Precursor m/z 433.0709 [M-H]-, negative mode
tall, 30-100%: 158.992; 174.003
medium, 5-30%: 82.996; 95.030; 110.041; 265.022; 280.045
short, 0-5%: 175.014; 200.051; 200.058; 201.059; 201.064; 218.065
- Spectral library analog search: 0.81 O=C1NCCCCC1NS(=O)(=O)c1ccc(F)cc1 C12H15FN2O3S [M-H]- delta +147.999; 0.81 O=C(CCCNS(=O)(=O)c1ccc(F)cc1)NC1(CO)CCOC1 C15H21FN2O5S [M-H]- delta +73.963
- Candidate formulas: C20H19FN2O4S2 (+2.6 ppm), C17H15ClF4N4O3 (+3.0 ppm), C17H11N10O3P (+6.6 ppm); 335 CHNOPSFCl formulas within 10 ppm
- Which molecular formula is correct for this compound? C20H19FN2O4S2
- Known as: 2-[N-(2-methoxyphenyl)-4-fluorobenzenesulfonamido]-N-[(thiophen-2-yl)methyl]acetamide
- Structure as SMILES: c1csc(CNC(=O)CN(c2ccccc2OC)S(=O)(=O)c2ccc(F)cc2)c1
- Instrument: Bruker timsTOF Pro 2
- Which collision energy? 40 eV
- CCS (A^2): 195.1
